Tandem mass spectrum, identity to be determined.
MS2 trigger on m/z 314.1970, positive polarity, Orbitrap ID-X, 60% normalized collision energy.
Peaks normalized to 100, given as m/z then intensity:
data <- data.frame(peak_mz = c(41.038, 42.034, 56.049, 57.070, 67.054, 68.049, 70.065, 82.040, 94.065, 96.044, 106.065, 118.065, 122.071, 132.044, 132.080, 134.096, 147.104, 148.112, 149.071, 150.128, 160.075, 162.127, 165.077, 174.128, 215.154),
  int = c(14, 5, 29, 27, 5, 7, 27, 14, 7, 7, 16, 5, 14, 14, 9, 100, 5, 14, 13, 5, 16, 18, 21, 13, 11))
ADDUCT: [M+H]+
FORMULA: C17H23N5O
SMILES: C1C(Cn2ccnn2)CN1C(=O)Nc1ccc(C(C)(C)C)cc1
